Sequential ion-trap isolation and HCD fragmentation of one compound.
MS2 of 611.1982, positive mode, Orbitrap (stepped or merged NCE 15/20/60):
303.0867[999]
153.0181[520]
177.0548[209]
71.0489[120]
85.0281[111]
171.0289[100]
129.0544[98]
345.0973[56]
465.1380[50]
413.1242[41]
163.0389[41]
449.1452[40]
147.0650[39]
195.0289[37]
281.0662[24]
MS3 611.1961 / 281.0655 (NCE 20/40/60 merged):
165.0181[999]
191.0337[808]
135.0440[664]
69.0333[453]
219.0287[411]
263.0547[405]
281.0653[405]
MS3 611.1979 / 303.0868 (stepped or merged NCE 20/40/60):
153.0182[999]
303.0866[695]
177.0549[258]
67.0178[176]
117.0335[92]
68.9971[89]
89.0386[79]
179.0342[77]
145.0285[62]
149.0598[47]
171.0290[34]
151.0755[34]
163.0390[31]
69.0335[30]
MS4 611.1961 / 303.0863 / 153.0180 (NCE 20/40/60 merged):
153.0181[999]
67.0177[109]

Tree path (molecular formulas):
C28H35O15+, minus C15H22O8 gives C13H13O7+
C28H35O15+, minus C12H20O9 gives C16H15O6+, minus C9H10O2 gives C7H5O4+
ADDUCT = [M+H]+
FORMULA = C28H34O15
CLASS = Flavonoid glycosides
NP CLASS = Shikimates and Phenylpropanoids / Flavonoids / Flavanones
SMILES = COc1ccc(C2CC(=O)c3c(O)cc(OC4OC(CO)C(O)C(O)C4OC4OC(C)C(O)C(O)C4O)cc3O2)cc1O
NAME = Neohesperidin
